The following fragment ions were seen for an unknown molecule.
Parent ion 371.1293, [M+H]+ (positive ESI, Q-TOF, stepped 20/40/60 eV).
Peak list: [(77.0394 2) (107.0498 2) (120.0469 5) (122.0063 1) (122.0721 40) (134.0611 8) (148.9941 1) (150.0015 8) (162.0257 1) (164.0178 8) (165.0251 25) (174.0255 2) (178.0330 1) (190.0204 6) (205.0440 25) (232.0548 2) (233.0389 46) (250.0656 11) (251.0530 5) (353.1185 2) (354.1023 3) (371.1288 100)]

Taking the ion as [M+H]+, the neutral mass is 371.1293 - 1.0073 = 370.1220 Da.
Considering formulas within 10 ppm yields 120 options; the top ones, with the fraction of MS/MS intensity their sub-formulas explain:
C12H21F2N4O5P +0.7 ppm, 97%
C14H19FN6O3S -0.8 ppm, 100%
C15H23N4O3PS -2.2 ppm, 100%
C17H18N6O2S +2.2 ppm, 100%
Fragment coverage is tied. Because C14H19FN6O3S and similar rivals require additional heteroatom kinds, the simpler C17H18N6O2S is chosen (+2.2 ppm; RDBE 12).
Fragment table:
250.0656 C11H12N3O2S+, loss of C6H7N3
233.0389 C11H9N2O2S+, loss of C6H10N4
205.0440 C10H9N2OS+, loss of C7H10N4O
164.0178 C8H6NOS+, loss of C9H13N5O
122.0721 C6H8N3+, loss of C11H11N3O2S
Fragment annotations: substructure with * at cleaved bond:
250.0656 *NC(=O)c1csc(Nc2ccc(OC)cc2)n1
233.0389 *C(=O)c1csc(Nc2ccc(OC)cc2)n1
205.0440 *c1csc(Nc2ccc(OC)cc2)n1
122.0721 *C1CCCn2ncnc21
All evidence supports C17H18N6O2S with the connectivity COc1ccc(Nc2nc(C(=O)NC3CCCn4ncnc43)cs2)cc1.
Because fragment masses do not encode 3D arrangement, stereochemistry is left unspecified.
